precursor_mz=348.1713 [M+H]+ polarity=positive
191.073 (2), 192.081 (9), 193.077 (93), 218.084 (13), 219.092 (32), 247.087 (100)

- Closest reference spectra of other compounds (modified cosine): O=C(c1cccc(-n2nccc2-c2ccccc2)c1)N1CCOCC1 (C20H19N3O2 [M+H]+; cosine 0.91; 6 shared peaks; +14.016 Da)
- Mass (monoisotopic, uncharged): 347.1634
- Formula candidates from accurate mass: C16H24F3N3S (-0.8 ppm), C21H21N3O2 (+1.9 ppm), C13H26ClN7S (-5.4 ppm), C16H21F4N3O (+5.6 ppm), C14H26N3O5P (+8.7 ppm); 52 CHNOPSFCl formulas within 10 ppm
- Provide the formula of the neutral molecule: C21H21N3O2
- What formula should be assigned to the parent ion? C21H22N3O2+
- Which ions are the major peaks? 247.087 C16H11N2O+, 219.092 C15H11N2+, 218.084 C15H10N2+
- Annotation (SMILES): CC1COCCN1C(=O)c1cccc(-n2nccc2-c2ccccc2)c1
- Instrument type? Bruker timsTOF Pro 2
- Collision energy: 40 eV
- Collision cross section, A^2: 187.8
